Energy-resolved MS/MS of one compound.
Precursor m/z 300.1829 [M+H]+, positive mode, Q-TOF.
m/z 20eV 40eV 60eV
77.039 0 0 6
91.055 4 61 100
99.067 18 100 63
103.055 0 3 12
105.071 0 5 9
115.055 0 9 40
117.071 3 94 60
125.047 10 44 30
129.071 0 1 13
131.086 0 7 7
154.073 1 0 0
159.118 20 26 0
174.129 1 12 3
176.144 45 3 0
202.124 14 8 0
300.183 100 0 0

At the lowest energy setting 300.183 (C16H22N5O+) is the base peak; at the highest, 91.055 (C7H7+) is.
FRAGMENTS	202.124 C13H16NO+, 176.144 C12H18N+, 174.129 C12H16N+, 159.118 C12H15+, 129.071 C10H9+, 125.047 C4H5N4O+, 117.071 C9H9+, 115.055 C9H7+
FORMULA	C16H21N5O
SMILES	Cn1ncnc1NC(=O)N1CC(C)(C)CC1c1ccccc1
